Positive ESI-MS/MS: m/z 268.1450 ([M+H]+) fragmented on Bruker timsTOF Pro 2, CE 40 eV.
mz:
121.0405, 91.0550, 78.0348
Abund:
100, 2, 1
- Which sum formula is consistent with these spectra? C16H17N3O
- Fragment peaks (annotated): 121.0405 C6H5N2O+
- Are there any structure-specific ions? 91.0550 = benzyl/tropylium
- What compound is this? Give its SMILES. CC1CN(C(=O)Nc2cccnc2)C1c1ccccc1
- Identified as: 3-methyl-2-phenyl-N-(pyridin-3-yl)azetidine-1-carboxamide
